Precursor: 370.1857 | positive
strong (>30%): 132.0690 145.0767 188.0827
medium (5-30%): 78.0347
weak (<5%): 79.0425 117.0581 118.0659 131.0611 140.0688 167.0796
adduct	[M+H]+
formula	C17H22F3N5O
fragments	188.0827 C10H10N3O+
name	N-(2-{imidazo[1,2-a]pyridin-2-yl}ethyl)-4-(1,1,1-trifluoropropan-2-yl)piperazine-1-carboxamide
smiles	CC(N1CCN(C(=O)NCCc2cn3ccccc3n2)CC1)C(F)(F)F
instrument	Bruker timsTOF Pro 2
collision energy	60 eV
ccs	186.1
